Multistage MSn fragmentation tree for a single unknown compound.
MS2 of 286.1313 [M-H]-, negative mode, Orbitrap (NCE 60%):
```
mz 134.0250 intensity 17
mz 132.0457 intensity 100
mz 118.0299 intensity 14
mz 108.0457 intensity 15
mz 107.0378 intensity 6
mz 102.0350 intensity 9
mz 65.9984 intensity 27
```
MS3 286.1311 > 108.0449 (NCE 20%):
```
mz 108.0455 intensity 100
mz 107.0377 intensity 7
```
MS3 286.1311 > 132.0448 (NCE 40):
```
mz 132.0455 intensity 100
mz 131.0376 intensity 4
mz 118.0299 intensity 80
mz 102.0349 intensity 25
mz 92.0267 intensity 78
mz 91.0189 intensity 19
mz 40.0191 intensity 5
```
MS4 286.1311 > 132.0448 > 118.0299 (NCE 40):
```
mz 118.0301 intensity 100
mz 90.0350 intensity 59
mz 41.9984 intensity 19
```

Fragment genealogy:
C14H16N5O2- -(C8H10N4O)-> C6H6NO-
Candidate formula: C14H17N5O2
Translate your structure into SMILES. O=C(Nc1ccccc1O)c1cn(C2CCNCC2)nn1
